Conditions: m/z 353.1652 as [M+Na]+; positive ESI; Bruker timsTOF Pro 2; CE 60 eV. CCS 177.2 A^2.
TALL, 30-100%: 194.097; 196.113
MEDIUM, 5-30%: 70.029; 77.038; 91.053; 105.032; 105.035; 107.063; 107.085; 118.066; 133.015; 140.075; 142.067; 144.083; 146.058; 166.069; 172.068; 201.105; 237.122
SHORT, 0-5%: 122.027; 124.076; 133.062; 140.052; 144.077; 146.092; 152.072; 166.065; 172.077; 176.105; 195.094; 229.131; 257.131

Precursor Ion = C16H24F2N2NaO3+
Fragments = 196.113 C11H15FNO+; 194.097 C11H13FNO+; 144.083 C7H11FNO+; 142.067 C7H9FNO+; 105.032 C5H6NaO+
Formula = C16H24F2N2O3
Rdbe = 5
Smiles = CCN(CC(F)F)C(=O)C1CC=CCC1C(=O)N1CCOCC1
